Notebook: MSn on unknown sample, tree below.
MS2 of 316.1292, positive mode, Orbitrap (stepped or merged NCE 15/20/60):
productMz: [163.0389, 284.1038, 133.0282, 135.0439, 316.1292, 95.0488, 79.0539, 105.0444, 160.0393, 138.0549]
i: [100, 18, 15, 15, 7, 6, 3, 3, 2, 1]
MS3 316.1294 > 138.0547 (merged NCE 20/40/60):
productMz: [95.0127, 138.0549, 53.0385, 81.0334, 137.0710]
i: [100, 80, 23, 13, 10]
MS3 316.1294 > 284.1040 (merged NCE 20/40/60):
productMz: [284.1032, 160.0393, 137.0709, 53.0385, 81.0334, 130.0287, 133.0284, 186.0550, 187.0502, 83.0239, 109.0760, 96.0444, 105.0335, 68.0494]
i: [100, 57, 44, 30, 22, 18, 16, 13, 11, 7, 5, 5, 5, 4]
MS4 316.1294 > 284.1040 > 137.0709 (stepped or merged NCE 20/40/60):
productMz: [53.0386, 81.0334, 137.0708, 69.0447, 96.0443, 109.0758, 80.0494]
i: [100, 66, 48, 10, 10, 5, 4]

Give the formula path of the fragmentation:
C16H18N3O4+ -(CH4O)-> C15H14N3O3+ -(C8H5NO2)-> C7H9N2O+
ADDUCT	[M+H]+
FORMULA	C16H17N3O4
SMILES	COC(=O)c1ccccc1C(=O)N1CCCC1c1nc(C)no1
